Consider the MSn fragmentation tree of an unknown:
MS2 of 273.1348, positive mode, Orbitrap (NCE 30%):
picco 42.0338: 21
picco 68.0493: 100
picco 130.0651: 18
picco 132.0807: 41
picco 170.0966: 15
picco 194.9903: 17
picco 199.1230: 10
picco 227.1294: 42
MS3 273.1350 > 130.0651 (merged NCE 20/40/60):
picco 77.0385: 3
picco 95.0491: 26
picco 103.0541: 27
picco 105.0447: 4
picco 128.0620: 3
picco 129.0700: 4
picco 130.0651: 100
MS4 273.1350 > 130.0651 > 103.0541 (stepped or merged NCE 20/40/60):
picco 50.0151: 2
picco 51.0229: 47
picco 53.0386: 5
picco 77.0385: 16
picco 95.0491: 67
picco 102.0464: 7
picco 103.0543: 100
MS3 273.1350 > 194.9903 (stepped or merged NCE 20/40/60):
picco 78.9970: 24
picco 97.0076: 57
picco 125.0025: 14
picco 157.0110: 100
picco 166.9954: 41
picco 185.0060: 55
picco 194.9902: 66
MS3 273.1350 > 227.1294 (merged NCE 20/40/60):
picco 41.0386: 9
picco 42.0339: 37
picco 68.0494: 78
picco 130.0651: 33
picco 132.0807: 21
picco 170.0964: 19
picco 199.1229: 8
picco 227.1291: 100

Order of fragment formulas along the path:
C14H17N4O2+ -(C5H9N3O2)-> C9H8N+ -(CHN)-> C8H7+
C14H17N4O2+ -(CH2O2)-> C13H15N4+
ADDUCT	[M+H]+
FORMULA	C14H16N4O2
SMILES	c12ccccc1CN(Cc1cn(C)nn1)C(C(=O)O)C2
NAME	2-[(1-methyl-1H-1,2,3-triazol-4-yl)methyl]-1,2,3,4-tetrahydroisoquinoline-3-carboxylic acid
